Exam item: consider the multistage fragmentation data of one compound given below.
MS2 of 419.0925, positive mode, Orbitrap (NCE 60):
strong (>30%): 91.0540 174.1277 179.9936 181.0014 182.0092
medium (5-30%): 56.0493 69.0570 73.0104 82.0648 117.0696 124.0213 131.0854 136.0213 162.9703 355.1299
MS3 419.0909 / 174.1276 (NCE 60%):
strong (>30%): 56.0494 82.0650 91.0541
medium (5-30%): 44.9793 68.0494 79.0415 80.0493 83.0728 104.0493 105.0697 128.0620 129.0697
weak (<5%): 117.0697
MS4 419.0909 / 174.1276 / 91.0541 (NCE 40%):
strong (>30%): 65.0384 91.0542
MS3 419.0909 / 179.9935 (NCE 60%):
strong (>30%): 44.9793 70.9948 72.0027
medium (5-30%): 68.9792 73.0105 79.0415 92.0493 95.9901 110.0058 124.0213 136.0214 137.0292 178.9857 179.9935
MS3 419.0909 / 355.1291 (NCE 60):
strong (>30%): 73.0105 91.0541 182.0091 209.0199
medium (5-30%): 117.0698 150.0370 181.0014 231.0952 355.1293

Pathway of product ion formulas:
C20H23N2O2S3+, minus C8H7NO2S3 gives C12H16N+, minus C5H9N gives C7H7+
C20H23N2O2S3+, minus C12H17NO2S gives C8H6NS2+
Adduct: [M+H]+
Formula: C20H22N2O2S3
Smiles: Cc1csc(-c2csc(S(=O)(=O)N3CCC(Cc4ccccc4)CC3)c2)n1
Name: 4-BENZYL-1-{[4-(4-METHYL-1,3-THIAZOL-2-YL)THIOPHEN-2-YL]SULFONYL}PIPERIDINE
